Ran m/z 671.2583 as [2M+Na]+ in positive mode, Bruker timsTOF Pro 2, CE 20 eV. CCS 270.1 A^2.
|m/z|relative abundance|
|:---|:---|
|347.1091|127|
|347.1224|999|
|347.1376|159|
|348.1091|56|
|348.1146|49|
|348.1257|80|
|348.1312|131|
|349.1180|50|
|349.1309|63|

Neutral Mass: 324.1335
Formula: C16H16N6O2
